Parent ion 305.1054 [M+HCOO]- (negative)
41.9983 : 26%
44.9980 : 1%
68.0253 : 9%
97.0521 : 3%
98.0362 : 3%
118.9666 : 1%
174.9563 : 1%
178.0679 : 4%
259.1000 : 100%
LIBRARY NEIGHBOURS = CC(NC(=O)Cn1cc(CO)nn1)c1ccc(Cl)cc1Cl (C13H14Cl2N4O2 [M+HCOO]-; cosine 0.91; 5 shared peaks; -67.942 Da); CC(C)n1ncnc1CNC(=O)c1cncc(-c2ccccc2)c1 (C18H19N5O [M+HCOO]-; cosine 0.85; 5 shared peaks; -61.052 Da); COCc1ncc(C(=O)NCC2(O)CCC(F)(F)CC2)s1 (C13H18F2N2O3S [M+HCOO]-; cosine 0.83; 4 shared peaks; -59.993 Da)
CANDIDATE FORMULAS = C13H13FN4O (-0.5 ppm), C15H17ClN2 (-3.2 ppm), C16H12N4 (+3.8 ppm); 10 CHNOPSFCl formulas within 5 ppm
FORMULA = C13H13FN4O
FRAGMENTS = 259.1000 C13H12FN4O-, 68.0253 C2H2N3-, 41.9983 CNO-
SMILES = O=C(NCc1ncn[nH]1)C1CC1c1ccc(F)cc1
INSTRUMENT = Orbitrap ID-X
COLLISION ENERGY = NCE 15/20/60 merged
